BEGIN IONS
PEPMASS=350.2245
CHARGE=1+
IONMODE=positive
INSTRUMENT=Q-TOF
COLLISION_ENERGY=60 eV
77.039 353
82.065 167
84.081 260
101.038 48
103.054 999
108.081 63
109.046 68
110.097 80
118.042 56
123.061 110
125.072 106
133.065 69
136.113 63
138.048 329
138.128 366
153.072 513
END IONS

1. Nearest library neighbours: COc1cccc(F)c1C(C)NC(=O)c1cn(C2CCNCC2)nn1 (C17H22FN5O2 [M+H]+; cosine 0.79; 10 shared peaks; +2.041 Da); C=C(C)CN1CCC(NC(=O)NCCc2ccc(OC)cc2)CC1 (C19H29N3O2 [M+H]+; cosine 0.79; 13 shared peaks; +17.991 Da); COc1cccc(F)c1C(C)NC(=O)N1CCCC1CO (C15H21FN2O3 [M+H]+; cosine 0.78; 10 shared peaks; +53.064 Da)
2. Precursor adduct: [M+H]+
3. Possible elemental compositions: C19H28FN3O2 (+1.9 ppm), C19H31N3OS (-4.5 ppm), C14H26F3N7 (-8.5 ppm), C17H27F4N3 (+8.9 ppm), C18H36ClNOS (-9.7 ppm); 23 CHNOPSFCl formulas within 10 ppm
4. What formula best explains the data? C19H28FN3O2
5. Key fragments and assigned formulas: 153.072 C9H10FO+, 138.128 C9H16N+, 103.054 C8H7+
6. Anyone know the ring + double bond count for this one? 7
7. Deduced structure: C=C(C)CN1CCC(NC(=O)NC(C)c2c(F)cccc2OC)CC1
